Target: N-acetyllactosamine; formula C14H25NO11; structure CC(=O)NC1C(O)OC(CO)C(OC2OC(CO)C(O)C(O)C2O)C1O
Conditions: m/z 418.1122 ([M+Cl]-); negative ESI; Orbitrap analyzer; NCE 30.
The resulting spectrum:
Peak m/z|rel_int|assignment
59.013|18|C2H3O2-
71.013|13|C3H3O2-
89.024|45|C3H5O3-
101.024|13|C4H5O3-
113.024|8|C5H5O3-
119.034|15|C4H7O4-
131.034|6|C5H7O4-
143.034|10|C6H7O4-
161.045|16|C6H9O5-
179.055|100|C6H11O6-
221.066|12|C8H13O7-
